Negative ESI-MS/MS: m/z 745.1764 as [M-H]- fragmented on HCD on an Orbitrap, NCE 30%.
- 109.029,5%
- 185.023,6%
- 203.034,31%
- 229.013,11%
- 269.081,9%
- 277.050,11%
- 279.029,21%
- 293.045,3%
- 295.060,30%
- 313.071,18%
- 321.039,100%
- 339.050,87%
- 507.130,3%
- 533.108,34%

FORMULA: C38H34O16
RDBE: 22
CLASS: Phenylpropanoids and polyketides / 2-arylbenzofuran flavonoids
NP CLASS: Shikimates and Phenylpropanoids / Lignans / Neolignans
NAME: Dimethyl lithospermate B
SMILES: COC(=O)C(Cc1ccc(O)c(O)c1)OC(=O)C=Cc1ccc(O)c2c1C(C(=O)OC(Cc1ccc(O)c(O)c1)C(=O)OC)C(c1ccc(O)c(O)c1)O2
REPORTED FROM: Salvia przewalskii, Cynoglossum stylosum
